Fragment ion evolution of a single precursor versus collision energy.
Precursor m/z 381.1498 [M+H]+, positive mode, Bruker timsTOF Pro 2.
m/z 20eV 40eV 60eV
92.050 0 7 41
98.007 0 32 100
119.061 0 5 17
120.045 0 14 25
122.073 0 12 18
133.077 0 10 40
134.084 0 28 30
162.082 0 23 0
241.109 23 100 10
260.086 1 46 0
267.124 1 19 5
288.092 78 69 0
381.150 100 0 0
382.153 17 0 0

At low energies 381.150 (C19H21N6OS+) dominates the spectrum; 98.007 (C4H4NS+) does so at high energies.
FRAGMENTS: 288.092 C13H14N5OS+; 267.124 C15H15N4O+; 241.109 C13H13N4O+; 134.084 C8H10N2+; 133.077 C8H9N2+; 122.073 C6H8N3+; 120.045 C7H6NO+; 119.061 C7H7N2+
FORMULA: C19H20N6OS
NAME: N-phenyl-6-{4-[(1,3-thiazol-4-yl)methyl]piperazin-1-yl}pyridazine-3-carboxamide
SMILES: n1cscc1CN1CCN(c2ccc(C(=O)Nc3ccccc3)nn2)CC1
